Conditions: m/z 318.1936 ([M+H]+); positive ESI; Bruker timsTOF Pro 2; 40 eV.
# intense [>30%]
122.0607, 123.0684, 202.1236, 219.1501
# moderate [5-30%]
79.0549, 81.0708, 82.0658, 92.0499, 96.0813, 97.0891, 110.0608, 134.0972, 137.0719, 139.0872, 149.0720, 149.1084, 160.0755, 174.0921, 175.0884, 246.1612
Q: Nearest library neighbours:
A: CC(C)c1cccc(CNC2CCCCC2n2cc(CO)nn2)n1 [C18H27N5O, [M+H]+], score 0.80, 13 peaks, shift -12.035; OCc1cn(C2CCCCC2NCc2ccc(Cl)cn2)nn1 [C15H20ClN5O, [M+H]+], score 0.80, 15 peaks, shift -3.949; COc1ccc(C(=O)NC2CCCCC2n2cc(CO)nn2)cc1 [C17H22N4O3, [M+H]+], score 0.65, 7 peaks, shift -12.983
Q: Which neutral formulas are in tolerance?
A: C16H23N5O2 (+3.6 ppm), C13H27ClF3N3 (+5.6 ppm), C11H24ClN9 (+6.3 ppm), C11H21F2N9 (-7.8 ppm); 16 CHNOPSFCl formulas within 10 ppm
Q: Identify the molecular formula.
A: C16H23N5O2
Q: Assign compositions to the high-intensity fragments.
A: 202.1236 C13H16NO+, 123.0684 C5H7N4+, 122.0607 C7H8NO+
Q: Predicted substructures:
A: alcohol; methoxy; secondary amine; pyridine
Q: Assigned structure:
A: COc1ccnc(CNC2CCCCC2n2cc(CO)nn2)c1
